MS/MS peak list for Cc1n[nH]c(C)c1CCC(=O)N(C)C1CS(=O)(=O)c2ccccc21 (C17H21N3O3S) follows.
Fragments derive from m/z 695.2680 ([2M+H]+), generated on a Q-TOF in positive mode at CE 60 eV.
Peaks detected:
109.0768 100
151.0873 16
182.1291 3
198.0591 8
